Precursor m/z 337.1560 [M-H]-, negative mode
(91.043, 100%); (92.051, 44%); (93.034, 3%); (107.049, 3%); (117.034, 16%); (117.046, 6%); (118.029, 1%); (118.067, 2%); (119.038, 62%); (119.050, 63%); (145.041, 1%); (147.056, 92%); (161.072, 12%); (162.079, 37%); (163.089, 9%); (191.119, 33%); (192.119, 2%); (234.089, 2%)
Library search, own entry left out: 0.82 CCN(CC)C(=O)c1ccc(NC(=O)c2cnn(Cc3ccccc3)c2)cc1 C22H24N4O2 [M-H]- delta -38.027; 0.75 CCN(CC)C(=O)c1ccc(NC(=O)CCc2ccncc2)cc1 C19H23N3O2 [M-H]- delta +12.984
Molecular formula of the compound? C20H22N2O3
Functional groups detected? amide, benzene ring
SMILES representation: CCN(CC)C(=O)c1ccc(NC(=O)C2Cc3ccccc3O2)cc1
Instrument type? Bruker timsTOF Pro 2
Which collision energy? 60 eV
Collision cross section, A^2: 194.8
